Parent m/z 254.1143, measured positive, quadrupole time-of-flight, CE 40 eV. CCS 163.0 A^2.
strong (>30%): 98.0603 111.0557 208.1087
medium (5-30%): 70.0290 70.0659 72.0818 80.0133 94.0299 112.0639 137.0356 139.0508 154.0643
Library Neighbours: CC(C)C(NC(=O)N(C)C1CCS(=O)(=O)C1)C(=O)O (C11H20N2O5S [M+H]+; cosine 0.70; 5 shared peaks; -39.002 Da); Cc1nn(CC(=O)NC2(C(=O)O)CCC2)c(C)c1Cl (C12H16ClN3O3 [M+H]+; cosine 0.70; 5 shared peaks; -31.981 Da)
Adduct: [M+H]+
Candidate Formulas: C11H15N3O4 (+3.0 ppm), C11H16ClN5 (-9.5 ppm), C11H18ClF2NO (+10.0 ppm); 15 CHNOPSFCl formulas within 10 ppm
Formula: C11H15N3O4
Fragments: 208.1087 C10H14N3O2+, 111.0557 C5H7N2O+, 98.0603 C5H8NO+
Diagnostic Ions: 72.0818 = valine immonium
Groups: carboxylic acid; amide
Smiles: CC(C)C(NC(=O)c1ccc(=O)n(C)n1)C(=O)O
